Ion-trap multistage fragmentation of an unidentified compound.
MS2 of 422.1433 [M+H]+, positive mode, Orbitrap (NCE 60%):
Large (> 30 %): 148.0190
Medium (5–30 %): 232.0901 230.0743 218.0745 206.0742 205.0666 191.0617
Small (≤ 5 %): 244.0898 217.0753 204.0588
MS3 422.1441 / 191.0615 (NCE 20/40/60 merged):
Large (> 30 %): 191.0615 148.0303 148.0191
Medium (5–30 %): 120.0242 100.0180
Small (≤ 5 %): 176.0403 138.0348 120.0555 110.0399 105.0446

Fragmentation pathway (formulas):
C22H21FN5OS+, minus C12H13N3S gives C10H8FN2O+
FORMULA: C22H20FN5OS
SMILES: CCc1csc(-c2ccc(N3CCN(C(=O)c4ccc(C#N)cc4F)CC3)nc2)n1
NAME: 4-({4-[5-(4-ETHYL-1,3-THIAZOL-2-YL)-2-PYRIDYL]PIPERAZINO}CARBONYL)-3-FLUOROBENZONITRILE
